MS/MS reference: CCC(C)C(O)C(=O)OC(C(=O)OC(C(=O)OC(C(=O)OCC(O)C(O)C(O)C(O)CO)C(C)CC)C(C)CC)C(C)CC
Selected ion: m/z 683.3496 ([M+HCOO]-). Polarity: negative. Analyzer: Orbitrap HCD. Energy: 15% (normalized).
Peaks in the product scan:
+++ > 30 %	181.0716 [C6H13O6-]
++ 5–30 %	131.0712 [C6H11O3-]	245.1386 [C12H21O5-]	359.2065 [C18H31O7-]	473.2759 [C24H41O9-]
